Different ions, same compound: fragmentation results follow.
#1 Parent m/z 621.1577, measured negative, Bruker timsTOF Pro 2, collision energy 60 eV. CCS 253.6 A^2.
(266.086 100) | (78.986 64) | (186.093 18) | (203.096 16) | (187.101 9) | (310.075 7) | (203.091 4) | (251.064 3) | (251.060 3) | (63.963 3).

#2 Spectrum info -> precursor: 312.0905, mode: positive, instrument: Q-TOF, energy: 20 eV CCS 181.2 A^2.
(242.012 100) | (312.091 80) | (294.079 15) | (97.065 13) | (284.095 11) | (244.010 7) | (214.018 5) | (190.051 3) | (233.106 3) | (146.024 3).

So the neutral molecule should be 311.0825 from 621.1577 as [2M-H]-, 311.0832 from 312.0905 as [M+H]+.
1. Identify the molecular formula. C14H17NO5S
2. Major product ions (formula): from the [2M-H]- precursor, 310.075 C14H16NO5S-; 266.086 C13H16NO3S-; 187.101 C12H13NO-; 186.093 C12H12NO-; 78.986 CH3O2S-
3. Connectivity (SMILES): CCC1(C(=O)Nc2cc(C(=O)O)cc(S(C)(=O)=O)c2)CC1
